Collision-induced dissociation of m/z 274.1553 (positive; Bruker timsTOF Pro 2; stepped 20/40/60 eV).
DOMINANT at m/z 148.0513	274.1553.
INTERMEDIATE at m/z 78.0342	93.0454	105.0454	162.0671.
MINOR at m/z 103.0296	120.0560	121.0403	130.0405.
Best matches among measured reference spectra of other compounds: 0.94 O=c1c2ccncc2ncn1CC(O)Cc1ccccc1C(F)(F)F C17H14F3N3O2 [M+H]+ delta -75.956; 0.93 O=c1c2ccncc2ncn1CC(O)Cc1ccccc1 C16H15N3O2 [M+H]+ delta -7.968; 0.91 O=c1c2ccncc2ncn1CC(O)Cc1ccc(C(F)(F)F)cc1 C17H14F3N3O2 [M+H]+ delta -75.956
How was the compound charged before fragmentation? [M+H]+
Formula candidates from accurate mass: C15H19N3O2 (+1.1 ppm), C8H16FN9O (+6.7 ppm), C9H21F2N3O4 (-7.3 ppm); 12 CHNOPSFCl formulas within 10 ppm
Elemental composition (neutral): C15H19N3O2
Putative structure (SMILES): CC1CCC(O)(Cn2cnc3cnccc3c2=O)CC1
